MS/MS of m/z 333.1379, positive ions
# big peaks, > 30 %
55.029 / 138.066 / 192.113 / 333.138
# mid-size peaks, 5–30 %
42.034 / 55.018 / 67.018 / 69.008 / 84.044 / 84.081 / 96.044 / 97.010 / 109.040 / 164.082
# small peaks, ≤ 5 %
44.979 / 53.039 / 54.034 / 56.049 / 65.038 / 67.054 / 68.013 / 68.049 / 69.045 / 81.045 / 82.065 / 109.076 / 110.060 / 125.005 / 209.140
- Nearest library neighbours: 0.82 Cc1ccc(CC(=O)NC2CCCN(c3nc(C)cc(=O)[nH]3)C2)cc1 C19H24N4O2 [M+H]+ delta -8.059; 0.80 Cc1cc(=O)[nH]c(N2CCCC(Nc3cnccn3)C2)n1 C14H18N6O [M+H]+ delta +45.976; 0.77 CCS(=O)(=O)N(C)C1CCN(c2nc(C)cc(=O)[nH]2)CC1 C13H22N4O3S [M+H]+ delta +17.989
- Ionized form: [M+H]+
- Calc. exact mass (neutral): 332.1307
- What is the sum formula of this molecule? C16H20N4O2S
- Annotate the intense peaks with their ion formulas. 192.113 C10H14N3O+; 164.082 C8H10N3O+; 138.066 C6H8N3O+; 109.040 C5H5N2O+; 97.010 C5H5S+; 96.044 C5H6NO+; 84.081 C5H10N+; 55.018 C3H3O+
- Which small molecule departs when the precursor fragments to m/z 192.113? C6H7NOS
- Equivalents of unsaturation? 9
- Annotated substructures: amide, piperidine, thiophene, pyrimidine
- Which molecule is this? N-(1-(4-methyl-6-oxo-1,6-dihydropyrimidin-2-yl)piperidin-4-yl)-2-(thiophen-2-yl)acetamide
- Structural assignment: C1CC(NC(=O)Cc2cccs2)CCN1c1nc(=O)cc(C)[nH]1
- Instrument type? Orbitrap ID-X, MSn scans merged into one pseudo-MS2
- Energy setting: NCE 20/40/45/60 merged
